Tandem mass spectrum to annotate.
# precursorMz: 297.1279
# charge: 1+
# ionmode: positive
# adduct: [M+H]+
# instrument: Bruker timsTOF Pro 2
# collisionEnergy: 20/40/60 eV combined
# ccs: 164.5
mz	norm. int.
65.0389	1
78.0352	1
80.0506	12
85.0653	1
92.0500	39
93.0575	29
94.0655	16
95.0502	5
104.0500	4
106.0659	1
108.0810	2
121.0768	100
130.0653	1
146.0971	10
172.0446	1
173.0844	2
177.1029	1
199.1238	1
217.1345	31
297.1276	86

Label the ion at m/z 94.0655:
C6H8N+
Which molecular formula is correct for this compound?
C14H20N2O3S
Note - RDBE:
6
Write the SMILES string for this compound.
CN(Cc1cccnc1)C(=O)C1(S(C)(=O)=O)CCCC1
